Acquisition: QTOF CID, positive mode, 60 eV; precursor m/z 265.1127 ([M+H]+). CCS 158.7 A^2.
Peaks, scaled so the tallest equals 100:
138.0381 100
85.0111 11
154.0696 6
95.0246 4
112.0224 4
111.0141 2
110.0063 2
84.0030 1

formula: C12H16N4OS
smiles: CC(C)c1nc(C(C)NC(=O)c2cc[nH]n2)cs1
